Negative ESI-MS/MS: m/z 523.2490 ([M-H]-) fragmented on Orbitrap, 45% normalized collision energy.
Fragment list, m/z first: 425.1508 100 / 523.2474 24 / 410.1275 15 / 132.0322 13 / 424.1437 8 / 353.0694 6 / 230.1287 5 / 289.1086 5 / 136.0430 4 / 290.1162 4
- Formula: C27H36N6O3S
- Formula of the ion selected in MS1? C27H35N6O3S-
- Major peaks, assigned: 424.1437 C21H22N5O3S-
- Chemical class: Benzenoids > Benzene and substituted derivatives > Benzenesulfonamides
- Compound: Fedratinib
- Structural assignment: c1c(Nc2nc(Nc3ccc(OCCN4CCCC4)cc3)ncc2C)cccc1S(=O)(=O)NC(C)(C)C
